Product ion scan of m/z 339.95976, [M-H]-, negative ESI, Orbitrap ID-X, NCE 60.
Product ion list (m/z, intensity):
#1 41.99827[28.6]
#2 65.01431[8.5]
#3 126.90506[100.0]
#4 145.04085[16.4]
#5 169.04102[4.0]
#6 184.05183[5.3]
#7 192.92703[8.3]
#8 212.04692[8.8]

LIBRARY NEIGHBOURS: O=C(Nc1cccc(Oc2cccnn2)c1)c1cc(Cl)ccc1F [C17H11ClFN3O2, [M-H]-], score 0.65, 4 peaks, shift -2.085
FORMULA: C11H8IN3O2
FRAGMENTS: 212.04692 C11H6N3O2-; 192.92703 C3H2IN2-; 126.90506 I-; 65.01431 C3HN2-; 41.99827 CNO-
DIAGNOSTIC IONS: 126.90506 = iodide, 41.99827 = cyanate
GROUPS: amide, benzene ring, pyrimidine
SMILES: O=C(Nc1[nH]c(=O)ncc1I)c1ccccc1
